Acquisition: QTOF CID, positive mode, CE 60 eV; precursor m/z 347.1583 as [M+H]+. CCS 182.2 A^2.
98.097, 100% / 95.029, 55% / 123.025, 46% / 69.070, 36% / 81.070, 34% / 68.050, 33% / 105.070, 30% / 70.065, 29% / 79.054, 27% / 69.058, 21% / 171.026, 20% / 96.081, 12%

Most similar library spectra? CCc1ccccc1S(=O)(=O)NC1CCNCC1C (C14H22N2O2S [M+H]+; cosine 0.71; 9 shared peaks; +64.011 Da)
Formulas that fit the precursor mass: C16H21F3N2O3 (+1.7 ppm), C15H26ClF3O3 (-3.6 ppm), C9H24FN6O5P (-5.7 ppm); 65 CHNOPSFCl formulas within 10 ppm
Deduce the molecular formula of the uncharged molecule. C16H21F3N2O3
List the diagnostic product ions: 70.065 = pyrrolinium (proline/pyrrolidine immonium)
Give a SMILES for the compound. CC(O)C1CCN(C(=O)NCCOc2cccc(C(F)(F)F)c2)C1
